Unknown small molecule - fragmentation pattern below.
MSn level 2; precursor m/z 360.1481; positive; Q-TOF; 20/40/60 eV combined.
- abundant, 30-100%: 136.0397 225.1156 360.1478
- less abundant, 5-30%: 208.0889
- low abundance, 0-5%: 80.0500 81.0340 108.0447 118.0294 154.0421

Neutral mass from [M+H]+: 360.1481 - 1.0073 = 359.1408 Da.
Taking C19H22ClN3O2 from the 69 candidates at 10 ppm (+2.1 ppm error, RDBE 10).
Fragments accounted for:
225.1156 C12H18ClN2+, loss of C7H5NO2
208.0889 C12H15ClN+, loss of C7H8N2O2
154.0421 C8H9ClN+, loss of C11H14N2O2
136.0397 C7H6NO2+, loss of C12H17ClN2
108.0447 C6H6NO+, loss of C13H17ClN2O
80.0500 C5H6N+, loss of C14H17ClN2O2
Portions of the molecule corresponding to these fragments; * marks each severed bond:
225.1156 *NCC1CCN(c2cc(Cl)ccc2C)C1
208.0889 *CC1CCN(c2cc(Cl)ccc2C)C1
136.0397 *C(=O)c1c[nH]c(=O)cc1C
108.0447 *c1c[nH]c(=O)cc1C
Confirmed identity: N-{[1-(5-chloro-2-methylphenyl)pyrrolidin-3-yl]methyl}-4-methyl-6-oxo-1,6-dihydropyridine-3-carboxamide, C19H22ClN3O2, Cc1cc(=O)[nH]cc1C(=O)NCC1CCN(c2cc(Cl)ccc2C)C1
